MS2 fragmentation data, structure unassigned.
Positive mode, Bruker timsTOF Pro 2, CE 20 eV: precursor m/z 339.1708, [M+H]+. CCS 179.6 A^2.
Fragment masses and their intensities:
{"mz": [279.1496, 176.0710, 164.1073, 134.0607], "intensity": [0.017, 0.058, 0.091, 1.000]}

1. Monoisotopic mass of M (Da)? 338.1630
2. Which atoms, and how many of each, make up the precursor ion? C20H23N2O3+
3. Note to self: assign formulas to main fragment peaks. 176.0710 C10H10NO2+; 164.1073 C10H14NO+; 134.0607 C8H8NO+
4. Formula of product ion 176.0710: C10H10NO2+
5. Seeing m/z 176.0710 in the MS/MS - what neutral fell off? C10H13NO
6. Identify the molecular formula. C20H22N2O3
7. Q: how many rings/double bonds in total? 11
8. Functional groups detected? amide; benzene ring
9. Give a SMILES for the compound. C(=O)(Cc1ccccc1NC(C)=O)N1CC(CC)Oc2ccccc21
